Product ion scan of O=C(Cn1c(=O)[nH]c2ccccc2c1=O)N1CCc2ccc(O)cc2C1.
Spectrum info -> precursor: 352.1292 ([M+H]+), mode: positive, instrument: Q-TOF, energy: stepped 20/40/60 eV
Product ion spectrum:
moz = { 146.024, 175.051, 150.092, 203.046, 121.065, 352.130, 90.034, 105.070 };
I = { 100, 59, 48, 34, 9, 8, 8, 2 };
annotation = ["C8H4NO2+", "C9H7N2O2+", "C9H12NO+", "C10H7N2O3+", "C8H9O+", "C19H18N3O4+", "C6H4N+", "C8H9+"]
CCS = 182.0
